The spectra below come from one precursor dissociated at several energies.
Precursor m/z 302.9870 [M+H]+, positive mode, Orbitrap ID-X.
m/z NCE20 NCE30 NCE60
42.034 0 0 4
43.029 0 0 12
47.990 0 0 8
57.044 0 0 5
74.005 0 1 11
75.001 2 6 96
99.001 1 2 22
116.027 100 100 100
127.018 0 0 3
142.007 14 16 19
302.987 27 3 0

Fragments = 142.007 C4H4N3OS+, 116.027 C3H6N3S+, 99.001 C3H3N2S+, 43.029 CH3N2+
Formula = C10H8Cl2N4OS
Smiles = N(C(=O)Nc1ccc(Cl)c(Cl)c1)c1nnc(C)s1
